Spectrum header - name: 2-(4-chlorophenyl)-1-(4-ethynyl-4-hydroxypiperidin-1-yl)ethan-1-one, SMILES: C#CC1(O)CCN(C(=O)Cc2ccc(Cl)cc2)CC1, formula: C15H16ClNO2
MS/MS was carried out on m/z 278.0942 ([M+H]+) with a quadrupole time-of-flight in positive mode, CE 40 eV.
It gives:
77.0391,0.05 (C6H5+) | 79.0549,0.04 (C6H7+) | 80.0502,0.04 (C5H6N+)
81.0705,0.03 (C6H9+) | 89.0390,0.02 (C7H5+) | 91.0548,0.04 (C7H7+)
93.0577,0.06 (C6H7N+) | 108.0810,0.07 (C7H10N+) | 125.0157,1.00 (C7H6Cl+)
Ion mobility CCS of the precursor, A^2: 165.8
